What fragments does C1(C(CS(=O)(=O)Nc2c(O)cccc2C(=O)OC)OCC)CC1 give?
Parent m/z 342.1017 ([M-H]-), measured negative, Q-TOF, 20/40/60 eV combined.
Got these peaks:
91.019 (int. 4)[C6H3O-] 131.017 (int. 17)[C5H7O2S-] 134.025 (int. 6)[C7H4NO2-] 166.051 (int. 22)[C8H8NO3-] 177.059 (int. 100)[C7H13O3S-] 296.060 (int. 23)[C13H14NO5S-] 342.103 (int. 21)[C15H20NO6S-]
Collision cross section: 174.4
